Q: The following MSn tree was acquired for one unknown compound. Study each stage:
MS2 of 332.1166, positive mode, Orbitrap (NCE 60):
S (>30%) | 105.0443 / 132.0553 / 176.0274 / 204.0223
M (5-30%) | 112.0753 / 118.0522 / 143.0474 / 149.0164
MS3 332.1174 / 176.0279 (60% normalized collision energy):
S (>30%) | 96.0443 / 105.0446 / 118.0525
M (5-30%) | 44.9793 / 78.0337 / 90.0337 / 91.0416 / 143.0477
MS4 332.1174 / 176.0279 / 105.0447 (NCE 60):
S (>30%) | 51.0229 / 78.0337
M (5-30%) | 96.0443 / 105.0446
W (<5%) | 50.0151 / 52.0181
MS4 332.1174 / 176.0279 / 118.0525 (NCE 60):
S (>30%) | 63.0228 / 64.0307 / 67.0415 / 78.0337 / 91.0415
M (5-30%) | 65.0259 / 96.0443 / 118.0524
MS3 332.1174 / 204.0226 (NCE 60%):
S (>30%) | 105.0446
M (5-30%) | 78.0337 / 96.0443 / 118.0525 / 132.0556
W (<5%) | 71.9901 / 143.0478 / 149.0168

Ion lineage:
C15H18N5O2S+, minus C7H12N2O2 gives C8H6N3S+, minus C2HNS gives C6H5N2+
C15H18N5O2S+, minus C7H12N2O2 gives C8H6N3S+, minus CNS gives C7H6N2+
C15H18N5O2S+, minus C6H12N2O gives C9H6N3OS+
{"adduct": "[M+H]+", "formula": "C15H17N5O2S", "name": "1-[4-AMINO-3-(PYRIDIN-2-YL)-1,2-THIAZOLE-5-CARBONYL]PIPERIDINE-4-CARBOXAMIDE", "smiles": "NC(=O)C1CCN(C(=O)c2snc(-c3ccccn3)c2N)CC1"}
